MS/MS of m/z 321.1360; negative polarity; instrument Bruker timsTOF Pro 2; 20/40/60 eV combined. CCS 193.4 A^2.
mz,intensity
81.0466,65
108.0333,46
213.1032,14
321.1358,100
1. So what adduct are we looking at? [M-H]-
2. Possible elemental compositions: C11H23F4N2O2P (-0.2 ppm), C9H20FN8O2P (+0.6 ppm), C18H18N4O2 (+0.9 ppm); 40 CHNOPSFCl formulas within 10 ppm
3. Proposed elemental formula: C18H18N4O2
4. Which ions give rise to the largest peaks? 213.1032 C13H13N2O-; 108.0333 C5H4N2O-; 81.0466 C4H5N2-
5. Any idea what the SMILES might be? Cc1ccc(Oc2ccc(NC(=O)c3cn[nH]c3C)cn2)cc1C
